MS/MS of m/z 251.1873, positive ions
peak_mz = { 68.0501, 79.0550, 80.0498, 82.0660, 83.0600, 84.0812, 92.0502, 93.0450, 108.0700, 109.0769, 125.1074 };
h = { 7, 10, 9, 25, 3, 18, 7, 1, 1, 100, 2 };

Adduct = [M+H]+
Candidate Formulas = C10H23FN4O2 (-1.9 ppm), C13H22N4O (+2.6 ppm), C11H27N2O2P (-4.0 ppm), C12H27ClN2O (-4.7 ppm), C12H26O5 (+8.0 ppm)
Formula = C13H22N4O
Fragments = 109.0769 C6H9N2+; 84.0812 C5H10N+; 82.0660 C5H8N+
Rdbe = 5
Groups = amide; secondary amine; piperidine; pyrazole
Name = 2-(3,5-dimethyl-1H-pyrazol-1-yl)-1-[3-(methylamino)piperidin-1-yl]ethan-1-one
Smiles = CNC1CCCN(C(=O)Cn2nc(C)cc2C)C1
Instrument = Bruker timsTOF Pro 2
Collision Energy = 60 eV
